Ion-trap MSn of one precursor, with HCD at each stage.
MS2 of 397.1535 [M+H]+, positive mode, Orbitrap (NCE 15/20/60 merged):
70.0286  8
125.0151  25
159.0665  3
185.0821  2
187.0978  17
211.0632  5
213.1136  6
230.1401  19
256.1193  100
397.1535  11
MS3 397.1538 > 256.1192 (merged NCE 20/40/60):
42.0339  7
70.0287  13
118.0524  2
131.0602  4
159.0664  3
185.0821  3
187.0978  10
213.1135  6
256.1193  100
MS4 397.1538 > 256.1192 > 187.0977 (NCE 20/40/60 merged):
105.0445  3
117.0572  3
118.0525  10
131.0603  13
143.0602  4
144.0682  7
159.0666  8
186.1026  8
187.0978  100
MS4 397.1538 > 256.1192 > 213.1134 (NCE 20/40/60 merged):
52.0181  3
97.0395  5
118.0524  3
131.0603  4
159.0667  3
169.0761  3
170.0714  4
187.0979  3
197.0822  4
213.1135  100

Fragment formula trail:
C20H22ClN6O+ -(C7H8ClN)-> C13H14N5O+ -(C3H3NO)-> C10H11N4+
C20H22ClN6O+ -(C7H8ClN)-> C13H14N5O+ -(CHNO)-> C12H13N4+
{"formula": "C20H21ClN6O", "smiles": "C(NC(=O)NCCn1nc(-c2cnccn2)cc1C1CC1)c1ccc(Cl)cc1"}
